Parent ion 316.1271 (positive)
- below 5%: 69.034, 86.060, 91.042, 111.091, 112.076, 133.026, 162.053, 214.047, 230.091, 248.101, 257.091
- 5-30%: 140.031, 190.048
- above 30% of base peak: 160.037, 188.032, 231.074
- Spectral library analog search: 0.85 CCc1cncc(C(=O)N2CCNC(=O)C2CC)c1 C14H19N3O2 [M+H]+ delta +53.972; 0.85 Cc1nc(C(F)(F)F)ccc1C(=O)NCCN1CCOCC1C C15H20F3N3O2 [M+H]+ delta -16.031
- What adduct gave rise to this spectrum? [M+H]+
- Uncharged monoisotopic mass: 315.1195
- From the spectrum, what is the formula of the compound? C14H16F3N3O2
- Identify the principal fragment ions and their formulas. 231.074 C10H10F3N2O+; 188.032 C8H5F3NO+; 160.037 C7H5F3N+
- Give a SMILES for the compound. Cc1ncc(C(F)(F)F)cc1C(=O)N1CCNC(=O)CC1C
- Which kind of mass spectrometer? Bruker timsTOF Pro 2
- CE: 40 eV
- CCS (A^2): 166.7
